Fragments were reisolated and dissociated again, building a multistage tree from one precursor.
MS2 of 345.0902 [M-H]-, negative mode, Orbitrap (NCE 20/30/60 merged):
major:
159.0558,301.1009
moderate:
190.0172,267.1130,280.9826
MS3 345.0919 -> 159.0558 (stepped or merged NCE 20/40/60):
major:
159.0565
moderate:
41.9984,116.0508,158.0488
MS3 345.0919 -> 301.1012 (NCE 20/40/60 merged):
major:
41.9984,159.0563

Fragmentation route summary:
C17H17N2O4S- -(CO2)-> C16H17N2O2S-
Q: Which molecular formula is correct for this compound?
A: C17H18N2O4S
Q: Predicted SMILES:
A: s1c(CC2CCCO2)cnc1NC(=O)c1cccc(CC(=O)O)c1
